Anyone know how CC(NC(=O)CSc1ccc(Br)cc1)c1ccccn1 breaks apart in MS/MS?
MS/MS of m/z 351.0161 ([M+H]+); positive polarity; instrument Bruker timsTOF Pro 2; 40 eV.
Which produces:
78.0337(0.07)
106.0657(1.00)
122.0191(0.08)
123.0923(0.07)
200.9376(0.02)
CCS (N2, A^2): 165.4
